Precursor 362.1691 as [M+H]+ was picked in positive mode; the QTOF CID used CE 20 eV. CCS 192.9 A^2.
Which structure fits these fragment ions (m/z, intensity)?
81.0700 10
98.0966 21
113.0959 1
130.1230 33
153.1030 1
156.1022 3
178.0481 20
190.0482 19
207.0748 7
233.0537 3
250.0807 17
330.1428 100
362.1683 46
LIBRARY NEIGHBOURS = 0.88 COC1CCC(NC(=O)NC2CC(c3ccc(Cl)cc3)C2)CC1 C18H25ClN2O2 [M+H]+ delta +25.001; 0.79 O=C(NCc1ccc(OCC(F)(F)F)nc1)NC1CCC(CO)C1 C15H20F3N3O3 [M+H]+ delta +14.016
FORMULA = C16H22F3N3O3
SMILES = COC1CCC(NC(=O)NCc2ccc(OCC(F)(F)F)nc2)CC1
